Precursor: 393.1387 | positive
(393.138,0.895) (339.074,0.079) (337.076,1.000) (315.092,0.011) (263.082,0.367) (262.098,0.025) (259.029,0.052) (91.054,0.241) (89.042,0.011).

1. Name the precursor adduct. [M+H]+
2. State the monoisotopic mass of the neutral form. 392.1307
3. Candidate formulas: C21H20N4O2S (+1.9 ppm), C19H22FN2O4P (+3.3 ppm), C10H26ClFN8OS2 (-7.5 ppm); 153 CHNOPSFCl formulas within 10 ppm
4. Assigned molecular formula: C21H20N4O2S
5. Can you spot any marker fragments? 91.054 = benzyl/tropylium
6. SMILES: CCC(C)Sc1nnc(-c2nn(Cc3ccccc3)c(=O)c3ccccc23)o1
7. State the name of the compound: 2-benzyl-4-[5-(butan-2-ylsulfanyl)-1,3,4-oxadiazol-2-yl]-1,2-dihydrophthalazin-1-one
8. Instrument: Bruker timsTOF Pro 2
9. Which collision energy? 20 eV
10. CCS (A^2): 197.1
